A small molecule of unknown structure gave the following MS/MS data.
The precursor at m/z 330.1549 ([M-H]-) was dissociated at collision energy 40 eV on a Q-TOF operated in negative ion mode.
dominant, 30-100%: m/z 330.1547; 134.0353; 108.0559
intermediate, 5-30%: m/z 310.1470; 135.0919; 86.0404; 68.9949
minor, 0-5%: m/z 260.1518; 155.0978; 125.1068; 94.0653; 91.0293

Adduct [M-H]- -> M = 330.1549 + 1.0073 = 331.1622 Da
There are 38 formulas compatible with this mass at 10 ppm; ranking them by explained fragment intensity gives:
C14H20F3N5O +0.5 ppm, 100%
C12H22FN7OS +9.4 ppm, 96%
C10H22N9O2P -3.7 ppm, 86%
C12H25N7S2 +2.7 ppm, 85%
C11H21N7O5 +5.3 ppm, 84%
Under C14H20F3N5O, m/z 68.9949 reads as CF3-; under C12H22FN7OS it has no valid formula.
C14H20F3N5O (+0.5 ppm, RDBE 6) gives the best fit to the product ions.
Formulas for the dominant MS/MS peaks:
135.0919 C8H11N2-, loss of C6H8F3N3O
134.0353 C6H4N3O-, loss of C8H15F3N2
108.0559 C5H6N3-, loss of C9H13F3N2O
86.0404 C4H5FN-, loss of C10H14F2N4O
68.9949 CF3-, loss of C13H19N5O
Substructures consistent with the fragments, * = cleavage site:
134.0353 *C(=O)Nc1ccnnc1C
108.0559 *Nc1ccnnc1C
68.9949 *C(F)(F)F
We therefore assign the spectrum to Cc1nnccc1NC(=O)N1CC(C)N(CC(F)(F)F)C(C)C1, a compound of formula C14H20F3N5O.
Spatial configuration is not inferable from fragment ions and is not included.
